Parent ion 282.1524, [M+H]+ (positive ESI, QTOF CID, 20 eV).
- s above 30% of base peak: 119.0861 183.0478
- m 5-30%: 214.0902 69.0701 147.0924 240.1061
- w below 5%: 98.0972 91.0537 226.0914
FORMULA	C15H23NO2S
FRAGMENTS	214.0902 C10H16NO2S+, 183.0478 C9H11O2S+, 119.0861 C9H11+
SMILES	Cc1cc(C)c(S(=O)(=O)N(C)C(C)C2CC2)c(C)c1
